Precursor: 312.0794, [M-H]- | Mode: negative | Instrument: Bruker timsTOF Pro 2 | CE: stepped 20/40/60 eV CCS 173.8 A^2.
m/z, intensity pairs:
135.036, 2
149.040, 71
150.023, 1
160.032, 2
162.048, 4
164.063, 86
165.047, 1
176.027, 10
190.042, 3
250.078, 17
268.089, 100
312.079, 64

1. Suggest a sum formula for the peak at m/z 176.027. C8H3FN3O-
2. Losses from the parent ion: CO2 (carbon dioxide) to 268.089
3. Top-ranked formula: C16H12FN3O3
4. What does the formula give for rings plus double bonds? 12
5. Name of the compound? 3-[(5-fluoro-1-methyl-1H-1,3-benzodiazol-2-yl)carbamoyl]benzoic acid
6. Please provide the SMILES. c1cc(C(=O)O)cc(C(=O)Nc2nc3cc(F)ccc3n2C)c1
